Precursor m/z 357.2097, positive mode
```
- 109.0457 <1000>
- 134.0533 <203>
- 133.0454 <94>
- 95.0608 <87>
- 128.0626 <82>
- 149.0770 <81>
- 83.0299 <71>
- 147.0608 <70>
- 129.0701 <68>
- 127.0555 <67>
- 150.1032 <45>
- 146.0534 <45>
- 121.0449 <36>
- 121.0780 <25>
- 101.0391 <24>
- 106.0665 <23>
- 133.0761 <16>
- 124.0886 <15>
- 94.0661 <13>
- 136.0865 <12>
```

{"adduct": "[M+H]+", "neutral_mass": "356.2012", "formula": "C20H25FN4O", "precursor_ion": "C20H26FN4O+", "fragments": "149.0770 C10H10F+, 134.0533 C9H7F+, 133.0454 C9H6F+, 109.0457 C7H6F+, 95.0608 C5H7N2+", "rdbe": "10", "groups": "lactam; secondary amine; benzene ring; pyrazole; aryl fluoride", "smiles": "CN1C(=O)CCC(NC2CC(c3cccc(F)c3)C2)C1c1ccnn1C", "instrument": "Bruker timsTOF Pro 2", "collision_energy": "60 eV", "ccs": "192.3"}
